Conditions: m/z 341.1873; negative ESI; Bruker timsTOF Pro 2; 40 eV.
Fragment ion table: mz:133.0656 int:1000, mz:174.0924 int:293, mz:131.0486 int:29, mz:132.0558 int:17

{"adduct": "[M-H]-", "formula": "C20H26N2O3", "groups": "urea; benzene ring; furan", "name": "1-[(1S)-1-(3-methyl-1-benzofuran-2-yl)ethyl]-3-(octahydro-1-benzofuran-4-yl)urea", "smiles": "Cc1c(C(C)NC(=O)NC2CCCC3OCCC23)oc2ccccc12"}
